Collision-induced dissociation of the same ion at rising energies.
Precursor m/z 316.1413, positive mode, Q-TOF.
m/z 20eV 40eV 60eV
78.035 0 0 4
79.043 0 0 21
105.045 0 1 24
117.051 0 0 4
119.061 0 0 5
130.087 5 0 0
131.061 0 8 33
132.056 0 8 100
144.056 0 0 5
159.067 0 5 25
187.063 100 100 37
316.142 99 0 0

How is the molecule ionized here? [M+H]+. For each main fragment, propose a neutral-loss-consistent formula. 187.063 C9H7N4O+; 159.067 C8H7N4+; 105.045 C6H5N2+; 79.043 C5H5N+. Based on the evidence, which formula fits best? C15H17N5O3. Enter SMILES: O=C(O)C1CCCN(C(=O)Nc2cnn(-c3ccncc3)c2)C1.
